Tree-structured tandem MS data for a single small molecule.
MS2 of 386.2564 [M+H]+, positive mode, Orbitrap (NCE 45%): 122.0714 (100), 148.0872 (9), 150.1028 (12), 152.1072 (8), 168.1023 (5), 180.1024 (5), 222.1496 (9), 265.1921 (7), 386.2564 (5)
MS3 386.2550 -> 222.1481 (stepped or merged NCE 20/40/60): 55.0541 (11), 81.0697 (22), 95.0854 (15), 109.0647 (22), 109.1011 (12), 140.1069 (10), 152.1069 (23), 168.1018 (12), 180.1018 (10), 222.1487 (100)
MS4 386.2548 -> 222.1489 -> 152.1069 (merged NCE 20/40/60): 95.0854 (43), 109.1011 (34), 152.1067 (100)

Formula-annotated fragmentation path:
C21H32N5O2+ -(C8H12N4)-> C13H20NO2+ -(C4H6O)-> C9H14NO+
Elemental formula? C21H31N5O2
Exam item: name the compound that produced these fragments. buspirone
Q: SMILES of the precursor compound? O=C1CC2(CCCC2)CC(=O)N1CCCCN1CCN(c2ncccn2)CC1
